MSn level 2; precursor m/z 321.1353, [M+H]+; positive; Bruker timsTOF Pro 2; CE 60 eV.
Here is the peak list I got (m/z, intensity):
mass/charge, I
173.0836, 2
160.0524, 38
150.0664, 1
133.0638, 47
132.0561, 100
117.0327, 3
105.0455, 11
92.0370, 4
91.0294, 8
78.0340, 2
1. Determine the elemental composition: C18H16N4O2
2. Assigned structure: C#CCOc1ccc(N(C)C(=O)c2cnc3c(c2)ncn3C)cc1
